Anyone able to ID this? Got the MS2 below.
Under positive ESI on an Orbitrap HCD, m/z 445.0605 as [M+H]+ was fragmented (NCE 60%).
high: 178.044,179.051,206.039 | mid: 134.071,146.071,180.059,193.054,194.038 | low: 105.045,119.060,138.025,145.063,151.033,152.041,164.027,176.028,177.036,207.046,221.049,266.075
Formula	C17H15F3N4O3S2
Smiles	Cc1nnc2sc(C(=O)NCc3ccc(S(=O)(=O)C(F)(F)F)cc3)c(N)c2c1C
